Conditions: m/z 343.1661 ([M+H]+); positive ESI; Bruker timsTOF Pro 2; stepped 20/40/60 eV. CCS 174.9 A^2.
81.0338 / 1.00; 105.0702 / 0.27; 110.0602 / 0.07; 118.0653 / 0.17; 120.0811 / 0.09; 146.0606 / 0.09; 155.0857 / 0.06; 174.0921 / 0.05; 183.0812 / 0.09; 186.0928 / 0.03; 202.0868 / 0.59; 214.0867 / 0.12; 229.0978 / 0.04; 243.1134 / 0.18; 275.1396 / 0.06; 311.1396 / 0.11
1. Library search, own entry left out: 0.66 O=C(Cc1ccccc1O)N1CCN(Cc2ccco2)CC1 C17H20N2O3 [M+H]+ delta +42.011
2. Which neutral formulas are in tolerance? C19H22N2O4 (+2.5 ppm), C17H24F2N2OS (+3.2 ppm), C16H23F5O2 (-8.8 ppm); 56 CHNOPSFCl formulas within 10 ppm
3. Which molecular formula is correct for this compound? C19H22N2O4
4. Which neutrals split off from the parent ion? CH4O (methanol) to 311.1396
5. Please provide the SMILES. COCc1ccccc1CNC(=O)C1CC(=O)N(Cc2ccco2)C1
